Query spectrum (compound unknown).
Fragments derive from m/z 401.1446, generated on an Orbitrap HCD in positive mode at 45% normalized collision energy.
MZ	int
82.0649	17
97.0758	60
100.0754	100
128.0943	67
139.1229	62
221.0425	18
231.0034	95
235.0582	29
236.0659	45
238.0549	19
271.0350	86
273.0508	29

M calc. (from [M+H]+): 401.1446 - 1.0073 = 400.1373 Da
Formula: C22H25ClN2OS, -0.7 ppm, RDBE 11 (one of 81 candidates at 5 ppm).
Candidate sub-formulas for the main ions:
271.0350 C16H12ClS+, loss of C6H14N2O
236.0659 C16H12S+, loss of C6H14ClN2O
231.0034 C13H8ClS+, loss of C9H18N2O
139.1229 C8H15N2+, loss of C14H11ClOS
128.0943 C6H12N2O+, loss of C16H14ClS
100.0754 C5H10NO+, loss of C17H16ClNS
97.0758 C5H9N2+, loss of C17H17ClOS
Matched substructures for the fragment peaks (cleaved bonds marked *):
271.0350 *CCC=C1c2ccccc2Sc2ccc(Cl)cc21
236.0659 *CCC=C1c2ccccc2Sc2ccc(*)cc21
139.1229 *CCN1CCN(CC*)CC1
128.0943 *N1CCN(CCO)CC1
So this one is Zuclopenthixol, C22H25ClN2OS, with SMILES OCCN1CCN(CCC=C2c3ccccc3Sc3ccc(Cl)cc32)CC1.
Compound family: Organoheterocyclic compounds > Benzothiopyrans > 1-benzothiopyrans
